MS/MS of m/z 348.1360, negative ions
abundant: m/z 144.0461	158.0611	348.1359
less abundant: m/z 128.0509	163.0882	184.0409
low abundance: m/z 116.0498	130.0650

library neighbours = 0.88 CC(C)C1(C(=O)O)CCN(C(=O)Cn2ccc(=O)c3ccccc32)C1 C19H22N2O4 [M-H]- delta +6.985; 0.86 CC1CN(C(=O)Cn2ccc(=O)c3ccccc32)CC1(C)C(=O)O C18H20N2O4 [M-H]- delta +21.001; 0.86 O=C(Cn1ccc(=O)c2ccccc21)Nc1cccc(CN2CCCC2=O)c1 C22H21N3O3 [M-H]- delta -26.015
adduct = [M-H]-
neutral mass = 349.1426
formula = C20H19N3O3
precursor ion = C20H18N3O3-
fragments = 184.0409 C11H6NO2-, 163.0882 C9H11N2O-, 158.0611 C10H8NO-, 144.0461 C9H6NO-, 128.0509 C9H6N-
smiles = c12ccccc1n(CC(=O)Nc1cccc(C(=O)N(C)C)c1)c(=O)cc2
name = N,N-dimethyl-3-[2-(2-oxo-1,2-dihydroquinolin-1-yl)acetamido]benzamide
instrument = Bruker timsTOF Pro 2
collision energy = 20/40/60 eV combined
ccs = 188.1
